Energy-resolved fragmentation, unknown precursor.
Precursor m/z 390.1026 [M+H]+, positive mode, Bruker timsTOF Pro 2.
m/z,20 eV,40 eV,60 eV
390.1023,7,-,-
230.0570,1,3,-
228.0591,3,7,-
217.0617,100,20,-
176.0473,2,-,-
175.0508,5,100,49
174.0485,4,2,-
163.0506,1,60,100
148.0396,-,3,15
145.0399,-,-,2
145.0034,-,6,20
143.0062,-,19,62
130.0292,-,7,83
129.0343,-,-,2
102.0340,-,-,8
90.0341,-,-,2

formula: C19H17ClFN3O3
smiles: Clc1cccc(F)c1CN(C)C(=O)CCn1[nH]c(=O)c2ccccc2c1=O
